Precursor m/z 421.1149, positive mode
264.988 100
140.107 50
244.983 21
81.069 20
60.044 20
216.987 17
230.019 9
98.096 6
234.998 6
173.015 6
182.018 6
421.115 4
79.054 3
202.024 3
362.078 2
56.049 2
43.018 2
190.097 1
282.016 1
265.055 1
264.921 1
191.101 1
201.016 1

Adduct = [M+H]+
Neutral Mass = 420.1075
Candidate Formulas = C15H30Cl2N2O3S2 (+0.3 ppm), C21H22ClFN2O2S (+0.4 ppm), C16H31Cl2O4PS (+4.4 ppm); 123 CHNOPSFCl formulas within 5 ppm
Formula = C21H22ClFN2O2S
Fragments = 264.988 C13H7ClFOS+, 140.107 C8H14NO+, 81.069 C6H9+
Smiles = CC(=O)NC1CCC(NC(=O)c2c(F)cccc2Sc2ccc(Cl)cc2)CC1
Name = 2-[(4-chlorophenyl)sulfanyl]-N-(4-acetamidocyclohexyl)-6-fluorobenzamide
Instrument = Orbitrap ID-X
Collision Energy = stepped or merged NCE 20/30/60
